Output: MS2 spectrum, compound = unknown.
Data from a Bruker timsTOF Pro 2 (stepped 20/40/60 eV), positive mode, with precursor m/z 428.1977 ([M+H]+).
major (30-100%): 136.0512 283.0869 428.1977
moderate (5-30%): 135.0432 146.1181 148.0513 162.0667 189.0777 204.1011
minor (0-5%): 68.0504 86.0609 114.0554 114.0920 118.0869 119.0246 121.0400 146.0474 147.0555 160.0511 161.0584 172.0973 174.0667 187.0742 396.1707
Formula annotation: C18H29N5O5S
Which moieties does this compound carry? methoxy; aniline nitrogen; sulfonamide; urea; pyridine; piperazine; morpholine
Structure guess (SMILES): C1CN(S(C)(=O)=O)CCN1c1ccc(NC(=O)N2CCOCC2CCOC)cn1
